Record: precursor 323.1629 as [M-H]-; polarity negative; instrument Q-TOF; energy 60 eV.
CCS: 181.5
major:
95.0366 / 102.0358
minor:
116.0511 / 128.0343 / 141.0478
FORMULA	C17H20N6O
SMILES	N#Cc1ccc(Cn2cnc(NC(=O)NCCC3CCC3)n2)cc1
NAME	1-{1-[(4-cyanophenyl)methyl]-1H-1,2,4-triazol-3-yl}-3-(2-cyclobutylethyl)urea
